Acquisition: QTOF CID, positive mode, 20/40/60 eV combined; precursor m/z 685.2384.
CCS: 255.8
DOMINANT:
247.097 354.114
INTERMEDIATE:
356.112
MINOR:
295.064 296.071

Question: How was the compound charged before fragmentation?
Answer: [2M+Na]+
Question: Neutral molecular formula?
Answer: C18H21NO3S
Question: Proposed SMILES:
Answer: COCCS(=O)Cc1cccc(NC(=O)c2cccc(C)c2)c1
